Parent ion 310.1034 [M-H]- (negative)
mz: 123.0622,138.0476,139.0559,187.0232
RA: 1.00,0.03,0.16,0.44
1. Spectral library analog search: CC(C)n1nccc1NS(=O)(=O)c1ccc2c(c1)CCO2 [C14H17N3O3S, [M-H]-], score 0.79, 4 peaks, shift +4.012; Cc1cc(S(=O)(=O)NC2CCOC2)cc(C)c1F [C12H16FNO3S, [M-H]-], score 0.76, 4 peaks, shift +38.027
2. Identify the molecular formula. C14H18FN3O2S
3. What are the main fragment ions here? 187.0232 C8H8FO2S-, 123.0622 C8H8F-
4. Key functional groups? sulfonamide, benzene ring, pyrazole, aryl fluoride
5. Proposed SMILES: CCc1nn(C)cc1NS(=O)(=O)c1cc(C)c(F)c(C)c1
6. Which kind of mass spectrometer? Bruker timsTOF Pro 2
7. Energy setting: 60 eV
8. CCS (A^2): 172.6
